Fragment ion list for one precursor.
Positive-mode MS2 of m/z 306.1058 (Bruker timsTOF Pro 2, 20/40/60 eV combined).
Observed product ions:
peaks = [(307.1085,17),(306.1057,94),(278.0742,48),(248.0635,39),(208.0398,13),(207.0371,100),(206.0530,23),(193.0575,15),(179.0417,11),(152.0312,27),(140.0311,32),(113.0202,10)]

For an [M+H]+ ion, the uncharged species has mass 306.1058 - 1.0073 = 305.0985 Da.
43 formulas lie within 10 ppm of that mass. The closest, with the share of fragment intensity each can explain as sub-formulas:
C10H19N5O2S2 +1.7 ppm, 88%
C15H13F2N3O2 +3.1 ppm, 91%
C7H17F2N5O4S +5.2 ppm, 74%
C10H14ClF2N7 +5.9 ppm, 76%
C8H10F3N9O +8.1 ppm, 77%
Taking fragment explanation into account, C15H13F2N3O2 ranks highest (+3.1 ppm; RDBE 10).
How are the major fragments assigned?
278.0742 C13H10F2N3O2+, loss of ethylene (C2H4)
248.0635 C12H8F2N3O+, loss of C3H6O
207.0371 C10H5F2N2O+, loss of C5H9NO
206.0530 C10H6F2N3+, loss of C5H8O2
179.0417 C9H5F2N2+, loss of C6H9NO2
113.0202 C6H3F2+, loss of C9H11N3O2
Fragment-to-structure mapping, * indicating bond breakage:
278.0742 *N(C(=O)c1cnn(-c2ccc(F)cc2F)c1)C1(*)COC1
248.0635 *CCN(*)C(=O)c1cnn(-c2ccc(F)cc2F)c1
207.0371 *C(=O)c1cnn(-c2ccc(F)cc2F)c1
179.0417 *c1cnn(-c2ccc(F)cc2F)c1
The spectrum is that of 1-[1-(2,4-difluorophenyl)-1H-pyrazole-4-carbonyl]-6-oxa-1-azaspiro[3.3]heptane, C15H13F2N3O2, SMILES O=C(c1cnn(-c2ccc(F)cc2F)c1)N1CCC12COC2.
